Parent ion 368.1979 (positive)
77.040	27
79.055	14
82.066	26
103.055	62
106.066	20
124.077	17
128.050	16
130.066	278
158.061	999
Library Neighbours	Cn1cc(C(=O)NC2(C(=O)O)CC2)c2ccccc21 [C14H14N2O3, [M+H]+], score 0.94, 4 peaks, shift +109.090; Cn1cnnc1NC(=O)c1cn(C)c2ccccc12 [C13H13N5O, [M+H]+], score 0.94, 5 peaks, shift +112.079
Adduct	[M+H]+
Neutral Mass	367.1896
Candidate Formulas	C20H30ClNO3 (-2.2 ppm), C21H25N3O3 (+2.8 ppm), C15H27F2N3O5 (-3.4 ppm), C19H22FN7 (-3.9 ppm); 46 CHNOPSFCl formulas within 10 ppm
Formula	C21H25N3O3
Name	2-methyl-N-[2-(5-methylfuran-2-yl)-2-(morpholin-4-yl)ethyl]-1H-indole-3-carboxamide
Smiles	Cc1ccc(C(CNC(=O)c2c(C)[nH]c3ccccc23)N2CCOCC2)o1
Instrument	Bruker timsTOF Pro 2
Collision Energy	60 eV
Ccs	190.9
